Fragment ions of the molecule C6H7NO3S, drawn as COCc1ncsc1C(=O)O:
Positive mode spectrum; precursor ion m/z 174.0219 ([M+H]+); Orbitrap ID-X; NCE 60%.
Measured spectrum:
over 30%: 58.9947, 86.0055 [C3H4NS+]. 5 to 30%: 68.9790 [C3HS+], 86.9895, 114.0004 [C4H4NOS+], 129.9954 [C4H4NO2S+]. up to 5%: 44.9792, 57.9869, 70.9946, 141.9954 [C5H4NO2S+].
